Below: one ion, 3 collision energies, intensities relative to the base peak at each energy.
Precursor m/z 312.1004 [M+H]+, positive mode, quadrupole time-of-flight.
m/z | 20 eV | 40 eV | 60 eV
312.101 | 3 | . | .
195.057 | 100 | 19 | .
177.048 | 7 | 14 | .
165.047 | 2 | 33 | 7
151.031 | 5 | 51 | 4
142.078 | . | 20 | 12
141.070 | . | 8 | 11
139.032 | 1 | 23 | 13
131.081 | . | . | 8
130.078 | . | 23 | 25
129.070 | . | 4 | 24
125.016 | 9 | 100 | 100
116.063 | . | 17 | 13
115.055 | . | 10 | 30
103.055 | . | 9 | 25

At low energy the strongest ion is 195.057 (C11H12ClO+), but at high energy 125.016 (C7H6Cl+) outgrows it.
1. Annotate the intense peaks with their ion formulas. 195.057 C11H12ClO+, 177.048 C11H10Cl+, 165.047 C10H10Cl+, 151.031 C9H8Cl+, 142.078 C11H10+, 141.070 C11H9+, 139.032 C8H8Cl+, 130.078 C10H10+
2. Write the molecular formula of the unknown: C15H18ClNO4
3. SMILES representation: CN(CC(=O)O)C(=O)C1(c2ccccc2Cl)CCOCC1
4. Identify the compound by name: 2-{1-[4-(2-chlorophenyl)oxan-4-yl]-N-methylformamido}acetic acid
